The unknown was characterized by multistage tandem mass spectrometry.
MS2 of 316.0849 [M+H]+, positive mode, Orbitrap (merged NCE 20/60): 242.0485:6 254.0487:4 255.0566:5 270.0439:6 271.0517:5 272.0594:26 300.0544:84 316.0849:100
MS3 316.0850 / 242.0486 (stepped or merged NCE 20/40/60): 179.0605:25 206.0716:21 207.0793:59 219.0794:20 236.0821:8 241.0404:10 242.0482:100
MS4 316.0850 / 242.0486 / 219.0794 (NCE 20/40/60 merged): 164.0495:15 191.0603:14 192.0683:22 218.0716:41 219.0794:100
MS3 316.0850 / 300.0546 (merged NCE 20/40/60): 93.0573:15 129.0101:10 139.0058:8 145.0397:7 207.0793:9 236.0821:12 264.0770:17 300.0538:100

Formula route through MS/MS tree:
C16H15ClN3O2+, minus C3H6O2 gives C13H9ClN3+
C16H15ClN3O2+, minus CH4 gives C15H11ClN3O2+
formula: C16H14ClN3O2
name: Tyrphostin
smiles: c1c(OC)c(OC)cc2ncnc(Nc3cccc(Cl)c3)c12
